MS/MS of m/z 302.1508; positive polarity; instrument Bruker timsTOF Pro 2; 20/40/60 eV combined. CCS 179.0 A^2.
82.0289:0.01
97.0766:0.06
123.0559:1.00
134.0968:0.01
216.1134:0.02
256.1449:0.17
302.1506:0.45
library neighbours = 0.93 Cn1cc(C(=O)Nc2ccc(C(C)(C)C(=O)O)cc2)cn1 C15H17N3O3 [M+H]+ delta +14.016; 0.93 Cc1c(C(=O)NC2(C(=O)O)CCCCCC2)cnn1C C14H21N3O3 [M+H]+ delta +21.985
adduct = [M+H]+
formula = C16H19N3O3
fragments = 256.1449 C15H18N3O+, 123.0559 C6H7N2O+, 97.0766 C5H9N2+
groups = carboxylic acid, amide, benzene ring, pyrazole
smiles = c1cc(NC(=O)c2cnn(C)c2C)ccc1C(C)(C)C(=O)O
